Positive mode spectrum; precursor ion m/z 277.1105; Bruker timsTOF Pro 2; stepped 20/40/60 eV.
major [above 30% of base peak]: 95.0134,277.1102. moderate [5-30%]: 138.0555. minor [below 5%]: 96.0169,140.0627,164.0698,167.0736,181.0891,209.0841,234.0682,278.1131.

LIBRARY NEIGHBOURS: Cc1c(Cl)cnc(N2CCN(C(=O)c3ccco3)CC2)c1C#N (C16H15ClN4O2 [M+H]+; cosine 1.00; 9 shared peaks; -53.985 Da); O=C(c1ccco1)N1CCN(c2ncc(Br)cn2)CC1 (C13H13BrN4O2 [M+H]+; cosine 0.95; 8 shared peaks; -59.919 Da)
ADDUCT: [M+H]+
NEUTRAL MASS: 276.1023
CANDIDATE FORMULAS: C13H13FN4O2 (+3.5 ppm), C13H21FOS2 (+5.2 ppm), C10H19F3O3S (+9.1 ppm); 26 CHNOPSFCl formulas within 10 ppm
FORMULA: C13H13FN4O2
FRAGMENTS: 234.0682 C11H9FN3O2+, 209.0841 C9H10FN4O+, 181.0891 C8H10FN4+, 140.0627 C6H7FN3+, 138.0555 C7H8NO2+, 95.0134 C5H3O2+
SMILES: O=C(c1ccco1)N1CCN(c2ncc(F)cn2)CC1
